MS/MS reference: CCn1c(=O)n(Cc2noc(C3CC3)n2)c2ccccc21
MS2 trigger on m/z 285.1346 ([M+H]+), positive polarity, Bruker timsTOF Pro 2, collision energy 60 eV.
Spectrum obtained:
92.050 24 / 118.054 4 / 119.061 100 / 132.046 2 / 134.048 3 / 135.056 2 / 147.057 10 / 175.088 3
